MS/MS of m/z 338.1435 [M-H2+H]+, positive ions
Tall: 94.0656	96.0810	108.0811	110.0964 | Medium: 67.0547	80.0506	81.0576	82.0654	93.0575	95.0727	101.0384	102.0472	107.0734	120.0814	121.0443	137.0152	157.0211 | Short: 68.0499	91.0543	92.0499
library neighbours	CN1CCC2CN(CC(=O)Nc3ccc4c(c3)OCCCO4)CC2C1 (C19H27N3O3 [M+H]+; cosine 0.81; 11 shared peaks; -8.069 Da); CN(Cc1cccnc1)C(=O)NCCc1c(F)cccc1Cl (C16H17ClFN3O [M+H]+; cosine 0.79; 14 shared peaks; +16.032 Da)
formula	C17H23ClFN3O
precursor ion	C17H22ClFN3O+
fragments	110.0964 C7H12N+, 108.0811 C7H10N+, 96.0810 C6H10N+
smiles	CN1CCC2(CCN(C(=O)NCCc3ccc(F)cc3Cl)C2)C1
instrument	Bruker timsTOF Pro 2
collision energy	60 eV
ccs	169.9
